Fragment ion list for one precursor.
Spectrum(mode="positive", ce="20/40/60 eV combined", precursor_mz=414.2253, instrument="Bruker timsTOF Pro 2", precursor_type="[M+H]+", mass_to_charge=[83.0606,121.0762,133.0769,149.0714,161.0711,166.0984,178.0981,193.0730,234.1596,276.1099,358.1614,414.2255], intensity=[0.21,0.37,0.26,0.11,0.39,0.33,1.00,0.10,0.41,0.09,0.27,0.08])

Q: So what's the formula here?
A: C20H27N7O3
Q: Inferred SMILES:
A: Cn1cc(C2C(CNc3c(C#N)c(=O)n(C)c(=O)n3C)CC(=O)N2C(C)(C)C)cn1
